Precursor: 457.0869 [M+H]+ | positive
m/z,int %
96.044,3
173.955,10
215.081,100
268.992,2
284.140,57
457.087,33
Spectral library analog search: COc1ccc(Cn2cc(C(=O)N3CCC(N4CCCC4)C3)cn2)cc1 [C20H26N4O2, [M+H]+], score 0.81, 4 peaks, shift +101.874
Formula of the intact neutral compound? C21H21BrN4O3
Major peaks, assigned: 284.140 C16H18N3O2+, 215.081 C12H11N2O2+, 173.955 C5H5BrNO+
What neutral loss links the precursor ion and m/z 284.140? C5H4BrNO
Q: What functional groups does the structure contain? amide; methoxy; benzene ring; pyridine; pyrrolidine; pyrazole; aryl bromide
Give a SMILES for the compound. COc1cccc(-c2cc(C(=O)N3CCC(Oc4ncccc4Br)C3)n(C)n2)c1
Instrument: Orbitrap ID-X
Energy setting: 20% (normalized)
